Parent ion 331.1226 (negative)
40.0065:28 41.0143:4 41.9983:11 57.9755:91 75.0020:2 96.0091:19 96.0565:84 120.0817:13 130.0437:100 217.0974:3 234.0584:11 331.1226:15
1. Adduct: [M-H]-
2. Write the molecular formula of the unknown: C16H20N4O2S
3. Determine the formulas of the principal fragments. 130.0437 C4H8N3S-, 96.0565 C4H6N3-, 96.0091 C4H2NO2-, 57.9755 CNS-, 40.0065 CN2-
4. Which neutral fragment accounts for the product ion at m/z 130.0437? C12H11NO2
5. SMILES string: CC(C)=NNC1=NC(=O)C(CC(=O)Nc2cc(C)cc(C)c2)S1
6. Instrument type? Orbitrap ID-X, MSn scans merged into one pseudo-MS2
7. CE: stepped or merged NCE 20/30/40/60
